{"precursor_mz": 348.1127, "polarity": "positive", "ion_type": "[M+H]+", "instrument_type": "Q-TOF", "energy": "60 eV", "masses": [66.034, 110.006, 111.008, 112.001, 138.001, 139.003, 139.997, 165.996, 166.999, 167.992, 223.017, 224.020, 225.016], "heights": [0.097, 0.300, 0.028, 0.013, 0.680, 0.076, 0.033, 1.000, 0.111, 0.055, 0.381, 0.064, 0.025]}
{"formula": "C15H17N5O3S", "precursor_ion": "C15H18N5O3S+", "smiles": "Cn1c(=O)c2cc(C(=O)NCCCn3ccnc3)sc2n(C)c1=O"}
